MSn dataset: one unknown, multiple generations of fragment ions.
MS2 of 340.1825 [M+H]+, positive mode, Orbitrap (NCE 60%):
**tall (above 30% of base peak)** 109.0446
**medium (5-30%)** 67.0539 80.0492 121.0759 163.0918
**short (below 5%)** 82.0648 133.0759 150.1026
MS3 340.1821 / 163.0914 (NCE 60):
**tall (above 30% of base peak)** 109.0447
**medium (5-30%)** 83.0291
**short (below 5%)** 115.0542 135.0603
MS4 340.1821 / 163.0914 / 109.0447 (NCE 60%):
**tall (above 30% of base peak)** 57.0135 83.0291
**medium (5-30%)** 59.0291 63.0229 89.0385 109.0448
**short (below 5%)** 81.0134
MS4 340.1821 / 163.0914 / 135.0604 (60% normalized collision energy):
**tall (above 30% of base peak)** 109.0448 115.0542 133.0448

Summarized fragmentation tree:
C20H23FN3O+, minus C9H11N3O gives C11H12F+, minus C4H6 gives C7H6F+
C20H23FN3O+, minus C9H11N3O gives C11H12F+, minus C2H4 gives C9H8F+
Based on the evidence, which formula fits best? C20H22FN3O
Propose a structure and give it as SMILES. Cc1ncc2c(n1)CCN(C(=O)C1(c3cccc(F)c3)CCCC1)C2
